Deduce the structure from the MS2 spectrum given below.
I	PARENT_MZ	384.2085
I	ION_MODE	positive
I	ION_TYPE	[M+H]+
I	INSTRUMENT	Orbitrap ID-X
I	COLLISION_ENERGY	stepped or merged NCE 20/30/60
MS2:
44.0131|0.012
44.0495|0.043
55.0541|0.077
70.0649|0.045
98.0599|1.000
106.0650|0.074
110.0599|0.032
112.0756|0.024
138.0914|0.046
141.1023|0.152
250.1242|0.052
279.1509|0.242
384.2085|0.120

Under [M+H]+, neutral M equals 384.2085 - 1.0073 = 383.2012 Da.
Filtering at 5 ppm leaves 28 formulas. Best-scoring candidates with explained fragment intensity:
C13H28F2N7O2P +0.5 ppm, 100%
C22H26FN3O2 +0.8 ppm, 100%
C12H24F3N9O2 +1.9 ppm, 100%
C19H27F2N3O3 -2.2 ppm, 100%
C12H27F2N9OS -3.9 ppm, 100%
Fragments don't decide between C22H26FN3O2 and C12H24F3N9O2 here. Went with C22H26FN3O2 (+0.8 ppm, RDBE 11).
Subformula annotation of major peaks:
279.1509 C15H20FN2O2+, loss of C7H7N
250.1242 C14H17FNO2+, loss of C8H10N2
141.1023 C7H13N2O+, loss of C15H14FNO
138.0914 C8H12NO+, loss of C14H15FN2O
106.0650 C7H8N+, loss of C15H19FN2O2
98.0599 C5H8NO+, loss of C17H19FN2O
55.0541 C4H7+, loss of C18H20FN3O2
Proposed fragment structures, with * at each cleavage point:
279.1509 *NC(=O)C1(*)CCN(CCCOc2ccc(F)cc2)CC1
106.0650 *CN(*)c1ccccc1
Natural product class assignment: Alkaloids / Tryptophan alkaloids
Which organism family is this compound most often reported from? Rosaceae
Compound: Spiramide. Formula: C22H26FN3O2. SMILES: O=C1NCN(c2ccccc2)C12CCN(CCCOc1ccc(F)cc1)CC2.
